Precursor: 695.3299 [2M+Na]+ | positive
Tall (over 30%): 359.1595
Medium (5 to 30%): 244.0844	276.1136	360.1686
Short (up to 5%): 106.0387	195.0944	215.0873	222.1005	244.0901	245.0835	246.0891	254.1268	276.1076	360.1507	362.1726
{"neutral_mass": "336.1699", "formula": "C18H20N6O", "precursor_ion": "C36H40N12NaO2+", "fragments": "359.1595 C18H20N6NaO+; 244.0844 C14H11N3Na+", "name": "2-{[(2S,4R)-4-methoxy-2-(4-methyl-4H-1,2,4-triazol-3-yl)pyrrolidin-1-yl]methyl}indolizine-1-carbonitrile", "smiles": "COC1CC(c2nncn2C)N(Cc2cn3ccccc3c2C#N)C1", "instrument": "Bruker timsTOF Pro 2", "collision_energy": "60 eV", "ccs": "259.2"}
